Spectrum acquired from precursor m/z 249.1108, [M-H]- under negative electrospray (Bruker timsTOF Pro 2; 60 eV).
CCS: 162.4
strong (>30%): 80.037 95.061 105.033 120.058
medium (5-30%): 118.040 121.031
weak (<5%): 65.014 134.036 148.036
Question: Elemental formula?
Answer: C10H14N6O2
Question: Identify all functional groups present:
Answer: urea, pyrazole
Question: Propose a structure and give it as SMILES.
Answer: CCc1cc(-c2nc(C(C)NC(N)=O)no2)n[nH]1
